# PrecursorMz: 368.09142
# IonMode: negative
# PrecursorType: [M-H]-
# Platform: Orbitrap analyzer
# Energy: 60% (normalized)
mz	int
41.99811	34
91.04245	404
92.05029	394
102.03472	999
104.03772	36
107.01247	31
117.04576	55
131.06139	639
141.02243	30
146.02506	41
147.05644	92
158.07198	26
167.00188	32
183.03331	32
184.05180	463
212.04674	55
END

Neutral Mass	369.0993
Precursor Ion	C18H15ClN5O2-
Fragments	184.05180 C10H6N3O-, 131.06139 C8H7N2-, 102.03472 C7H4N-, 92.05029 C6H6N-, 91.04245 C6H5N-
Diagnostic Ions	41.99811 = cyanate
Formula	C18H16ClN5O2
Smiles	CC(=O)Nc1cc(NC(=O)Cc2cnn(-c3ccccc3)n2)ccc1Cl
